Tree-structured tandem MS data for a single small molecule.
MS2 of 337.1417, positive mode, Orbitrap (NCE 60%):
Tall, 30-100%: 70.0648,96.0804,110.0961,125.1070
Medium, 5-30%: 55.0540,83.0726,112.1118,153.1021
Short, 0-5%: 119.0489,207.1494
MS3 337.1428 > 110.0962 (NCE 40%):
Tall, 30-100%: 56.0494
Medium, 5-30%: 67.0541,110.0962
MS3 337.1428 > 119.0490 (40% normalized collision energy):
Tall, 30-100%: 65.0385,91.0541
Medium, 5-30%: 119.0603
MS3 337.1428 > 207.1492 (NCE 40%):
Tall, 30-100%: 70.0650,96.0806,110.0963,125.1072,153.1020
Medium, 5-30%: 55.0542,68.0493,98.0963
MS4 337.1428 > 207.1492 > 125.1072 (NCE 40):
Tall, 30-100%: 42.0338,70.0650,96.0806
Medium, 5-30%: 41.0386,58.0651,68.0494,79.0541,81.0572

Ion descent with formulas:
C16H22ClN4O2+ -(C9H10ClN3O2)-> C7H12N+
C16H22ClN4O2+ -(C8H15ClN4O)-> C8H7O+
C16H22ClN4O2+ -(C4H3ClN2O)-> C12H19N2O+ -(C5H6O)-> C7H13N2+
{"adduct": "[M+H]+", "formula": "C16H21ClN4O2", "smiles": "O=C1C(N2CCC(Oc3ncc(Cl)cn3)CC2)CCN1C1CC1"}
